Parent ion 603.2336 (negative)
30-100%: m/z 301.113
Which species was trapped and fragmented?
[2M-H]-
Top-ranked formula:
C15H18N4OS
Annotate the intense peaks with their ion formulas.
301.113 C15H17N4OS-
MS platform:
Bruker timsTOF Pro 2
Which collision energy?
20 eV
Collision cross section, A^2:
249.4
